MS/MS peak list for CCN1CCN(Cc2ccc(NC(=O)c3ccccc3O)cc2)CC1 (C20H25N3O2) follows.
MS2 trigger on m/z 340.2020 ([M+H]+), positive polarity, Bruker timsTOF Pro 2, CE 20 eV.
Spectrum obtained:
106.065 100 C7H8N+
115.123 33 C6H15N2+
226.087 71 C14H12NO2+
340.202 8 C20H26N3O2+
CCS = 194.4
